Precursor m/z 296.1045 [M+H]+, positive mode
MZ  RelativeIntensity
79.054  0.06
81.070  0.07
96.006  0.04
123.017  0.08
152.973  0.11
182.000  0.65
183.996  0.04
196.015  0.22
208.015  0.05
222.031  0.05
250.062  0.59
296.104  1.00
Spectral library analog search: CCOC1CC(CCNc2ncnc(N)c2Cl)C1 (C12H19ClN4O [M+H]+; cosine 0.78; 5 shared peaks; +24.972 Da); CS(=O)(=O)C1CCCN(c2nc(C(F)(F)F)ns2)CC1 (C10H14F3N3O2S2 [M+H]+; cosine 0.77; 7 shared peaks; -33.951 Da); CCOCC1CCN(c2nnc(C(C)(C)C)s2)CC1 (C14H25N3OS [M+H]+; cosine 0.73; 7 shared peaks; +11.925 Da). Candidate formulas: C11H16F3N3OS (+2.1 ppm), C8H18ClN7OS (-3.3 ppm), C16H13F4N (-4.0 ppm), C13H15ClFN5 (-9.4 ppm); 35 CHNOPSFCl formulas within 10 ppm. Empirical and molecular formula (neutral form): C11H16F3N3OS. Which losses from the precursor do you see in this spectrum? C2H6O (ethanol) to 250.062. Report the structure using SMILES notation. CCOCC1CCN(c2nnc(C(F)(F)F)s2)CC1. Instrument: Bruker timsTOF Pro 2. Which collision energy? 20/40/60 eV combined. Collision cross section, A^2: 161.5.
